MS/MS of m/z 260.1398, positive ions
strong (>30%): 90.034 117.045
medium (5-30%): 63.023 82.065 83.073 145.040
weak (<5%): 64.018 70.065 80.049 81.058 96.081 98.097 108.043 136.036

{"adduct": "[M+H]+", "formula": "C14H17N3O2", "diagnostic_ions": "70.065 = pyrrolinium (proline/pyrrolidine immonium)", "smiles": "CN1CCC(COC(=O)c2ccn3cncc3c2)C1", "name": "(1-methylpyrrolidin-3-yl)methyl imidazo[1,5-a]pyridine-7-carboxylate", "instrument": "Bruker timsTOF Pro 2", "collision_energy": "60 eV", "ccs": "162.0"}
